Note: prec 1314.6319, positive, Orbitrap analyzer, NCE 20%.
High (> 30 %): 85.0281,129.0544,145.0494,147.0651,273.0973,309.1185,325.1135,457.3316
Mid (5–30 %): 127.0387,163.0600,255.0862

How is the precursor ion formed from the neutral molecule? [M+NH4]+. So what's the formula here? C60H96O30. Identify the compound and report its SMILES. CC1OC(OC2C(CO)OC(OCC3OC(OC(=O)C45CCC(C)(C)CC4C4=CCC6C7(C)CC(O)C(OC8OC(CO)C(O)C(O)C8O)C(C)(C(=O)O)C7CCC6(C)C4(C)CC5)C(OC4OC(CO)C(O)C(O)C4O)C(O)C3O)C(O)C2O)C(O)C(O)C1O.
